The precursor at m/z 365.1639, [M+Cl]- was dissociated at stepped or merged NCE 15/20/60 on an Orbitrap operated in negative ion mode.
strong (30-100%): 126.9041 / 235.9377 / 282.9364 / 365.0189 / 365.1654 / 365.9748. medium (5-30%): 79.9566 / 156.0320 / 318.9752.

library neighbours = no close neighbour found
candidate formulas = C19H26N2O3 (+0.5 ppm), C17H28F2N2S (+1.1 ppm), C14H29F3N2OS (-2.3 ppm); 14 CHNOPSFCl formulas within 5 ppm
formula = C19H26N2O3
precursor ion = C19H26ClN2O3-
smiles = CC1CC(NC(=O)CCn2c(=O)oc3ccccc32)CC(C)(C)C1
